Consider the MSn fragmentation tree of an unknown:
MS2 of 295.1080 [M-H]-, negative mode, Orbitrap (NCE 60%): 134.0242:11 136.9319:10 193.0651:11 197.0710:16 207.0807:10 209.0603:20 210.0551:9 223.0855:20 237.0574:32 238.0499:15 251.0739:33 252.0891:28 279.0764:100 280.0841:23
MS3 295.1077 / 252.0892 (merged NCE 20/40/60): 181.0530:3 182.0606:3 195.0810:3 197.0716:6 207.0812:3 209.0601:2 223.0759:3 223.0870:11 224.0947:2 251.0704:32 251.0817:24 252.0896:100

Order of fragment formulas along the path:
C17H15N2O3-, minus C2H3O gives C15H12N2O2-
{"formula": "C17H16N2O3", "smiles": "COc1ccc(-c2c(-c3ccc(O)cc3O)n[nH]c2C)cc1"}
